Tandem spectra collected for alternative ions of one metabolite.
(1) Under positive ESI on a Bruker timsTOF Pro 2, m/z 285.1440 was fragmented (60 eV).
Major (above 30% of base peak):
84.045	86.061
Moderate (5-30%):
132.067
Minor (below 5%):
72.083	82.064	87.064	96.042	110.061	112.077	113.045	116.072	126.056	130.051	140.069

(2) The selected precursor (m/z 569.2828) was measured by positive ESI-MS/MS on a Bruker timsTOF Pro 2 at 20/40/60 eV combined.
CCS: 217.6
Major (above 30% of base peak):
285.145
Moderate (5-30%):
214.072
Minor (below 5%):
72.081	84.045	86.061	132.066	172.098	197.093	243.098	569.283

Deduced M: 284.1367 from 285.1440 as [M+H]+; 284.1378 from 569.2828 as [2M+H]+.
Question: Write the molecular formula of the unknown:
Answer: C13H20N2O5
Question: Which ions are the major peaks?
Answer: from the [2M+H]+ precursor, 285.145 C13H21N2O5+; 243.098 C10H15N2O5+; 214.072 C9H12NO5+
Question: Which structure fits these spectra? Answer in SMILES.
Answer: CC(C)N1CC(C(=O)N2CCOCC2C(=O)O)CC1=O
Question: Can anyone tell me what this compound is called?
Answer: 4-[5-oxo-1-(propan-2-yl)pyrrolidine-3-carbonyl]morpholine-3-carboxylic acid
